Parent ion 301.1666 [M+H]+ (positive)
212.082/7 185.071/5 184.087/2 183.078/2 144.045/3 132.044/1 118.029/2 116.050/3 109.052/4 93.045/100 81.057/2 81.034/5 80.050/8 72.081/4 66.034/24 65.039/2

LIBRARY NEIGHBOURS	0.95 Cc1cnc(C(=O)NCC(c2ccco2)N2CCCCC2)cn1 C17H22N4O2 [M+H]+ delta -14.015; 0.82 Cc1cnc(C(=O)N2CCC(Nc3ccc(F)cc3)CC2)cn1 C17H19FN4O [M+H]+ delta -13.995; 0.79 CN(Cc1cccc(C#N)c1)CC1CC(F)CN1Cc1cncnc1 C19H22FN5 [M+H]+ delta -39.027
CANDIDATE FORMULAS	C16H20N4O2 (+2.3 ppm), C14H25N2O3P (-3.2 ppm), C8H24N6O4S (+4.5 ppm); 25 CHNOPSFCl formulas within 10 ppm
FORMULA	C16H20N4O2
FRAGMENTS	212.082 C12H10N3O+, 93.045 C5H5N2+, 81.034 C5H5O+, 80.050 C5H6N+, 66.034 C4H4N+
SMILES	Cc1cnc(C(=O)NCC(c2ccco2)N2CCCC2)cn1
INSTRUMENT	Bruker timsTOF Pro 2
COLLISION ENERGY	60 eV
CCS	170.2
